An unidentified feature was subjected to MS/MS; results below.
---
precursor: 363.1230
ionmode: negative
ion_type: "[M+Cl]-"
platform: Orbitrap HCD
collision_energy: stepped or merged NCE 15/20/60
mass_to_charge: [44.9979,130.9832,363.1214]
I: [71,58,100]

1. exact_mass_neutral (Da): 328.1535
2. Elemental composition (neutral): C17H20N4O3
3. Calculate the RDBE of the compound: 10
4. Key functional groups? amide, furan, pyrazole
5. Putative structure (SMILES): Cc1noc(C)c1CCC(=O)NCc1ccc(-c2ccnn2C)o1
